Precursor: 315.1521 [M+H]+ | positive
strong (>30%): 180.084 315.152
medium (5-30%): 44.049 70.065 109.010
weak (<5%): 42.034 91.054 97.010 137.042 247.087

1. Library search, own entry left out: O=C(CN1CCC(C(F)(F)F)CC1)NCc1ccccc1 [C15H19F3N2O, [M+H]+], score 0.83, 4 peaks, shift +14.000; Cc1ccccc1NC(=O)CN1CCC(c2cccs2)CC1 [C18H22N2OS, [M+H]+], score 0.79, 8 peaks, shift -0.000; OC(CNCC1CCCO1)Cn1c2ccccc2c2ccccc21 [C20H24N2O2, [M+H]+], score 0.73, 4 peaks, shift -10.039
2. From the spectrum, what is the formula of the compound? C18H22N2OS
3. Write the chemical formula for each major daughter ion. 180.084 C10H14NS+, 109.010 C6H5S+, 91.054 C7H7+, 70.065 C4H8N+, 44.049 C2H6N+
4. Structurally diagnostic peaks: 91.054 = benzyl/tropylium
5. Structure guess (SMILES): O=C(CN1CCC(c2cccs2)CC1)NCc1ccccc1
6. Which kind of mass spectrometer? Orbitrap ID-X
7. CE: NCE 20/30/60 merged
